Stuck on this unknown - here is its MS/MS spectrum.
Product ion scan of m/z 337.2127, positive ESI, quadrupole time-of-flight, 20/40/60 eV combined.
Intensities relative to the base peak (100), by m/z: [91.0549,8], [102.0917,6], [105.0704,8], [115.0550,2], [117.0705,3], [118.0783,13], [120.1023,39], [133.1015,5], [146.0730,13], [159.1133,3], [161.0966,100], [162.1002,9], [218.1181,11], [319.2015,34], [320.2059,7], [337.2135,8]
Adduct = [M+H]+
Neutral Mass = 336.2049
Precursor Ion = C18H29N2O4+
Fragments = 319.2015 C18H27N2O3+; 218.1181 C13H16NO2+; 161.0966 C11H13O+; 146.0730 C10H10O+; 133.1015 C10H13+; 120.1023 C5H14NO2+; 118.0783 C9H10+; 102.0917 C5H12NO+
Neutral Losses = H2O (water) to 319.2015
Formula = C18H28N2O4
Rdbe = 6
Groups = amide; alcohol; benzene ring
Smiles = CC(CO)(CO)CNC(=O)CNC(=O)c1ccc(C(C)(C)C)cc1
Name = 2-[(4-tert-butylphenyl)formamido]-N-[3-hydroxy-2-(hydroxymethyl)-2-methylpropyl]acetamide
